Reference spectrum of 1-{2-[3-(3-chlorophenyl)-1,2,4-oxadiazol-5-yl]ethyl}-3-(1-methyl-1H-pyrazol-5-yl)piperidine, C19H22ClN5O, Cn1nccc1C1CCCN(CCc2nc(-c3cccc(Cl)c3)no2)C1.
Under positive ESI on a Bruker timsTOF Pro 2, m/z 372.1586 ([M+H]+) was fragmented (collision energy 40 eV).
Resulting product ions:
TALL [above 30% of base peak] at m/z 178.1343 [C10H16N3+].
MEDIUM [5-30%] at m/z 70.0659 [C4H8N+] 95.0610 [C5H7N2+] 109.0768 [C6H9N2+] 135.0922 [C8H11N2+].
SHORT [below 5%] at m/z 82.0658 [C5H8N+] 83.0739 [C5H9N+] 149.1077 [C9H13N2+].
Collision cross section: 190.5
